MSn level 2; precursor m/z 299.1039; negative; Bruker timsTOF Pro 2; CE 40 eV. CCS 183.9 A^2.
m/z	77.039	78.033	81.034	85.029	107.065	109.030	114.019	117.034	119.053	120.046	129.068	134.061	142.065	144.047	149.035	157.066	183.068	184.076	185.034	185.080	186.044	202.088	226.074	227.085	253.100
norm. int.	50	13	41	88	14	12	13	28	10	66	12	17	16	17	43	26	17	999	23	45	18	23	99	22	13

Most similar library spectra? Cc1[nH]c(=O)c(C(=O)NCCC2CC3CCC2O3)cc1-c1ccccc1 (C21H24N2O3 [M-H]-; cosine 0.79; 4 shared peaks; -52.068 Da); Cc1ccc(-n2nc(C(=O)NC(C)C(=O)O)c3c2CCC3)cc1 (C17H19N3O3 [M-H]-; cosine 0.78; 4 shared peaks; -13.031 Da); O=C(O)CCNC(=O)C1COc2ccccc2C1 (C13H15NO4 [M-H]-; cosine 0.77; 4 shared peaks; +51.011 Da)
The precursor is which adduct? [M-H]-
Possible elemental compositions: C16H16N2O4 (+0.6 ppm), C9H22ClN4O3P (-2.1 ppm), C17H17FN2S (+5.1 ppm); 43 CHNOPSFCl formulas within 10 ppm
What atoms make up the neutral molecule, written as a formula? C16H16N2O4
Annotated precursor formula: C16H15N2O4-
Determine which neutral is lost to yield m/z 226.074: C3H5O2
Inferred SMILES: c1cccc(-c2nc(C(=O)NC(C)C(=O)O)c(C3CC3)o2)c1
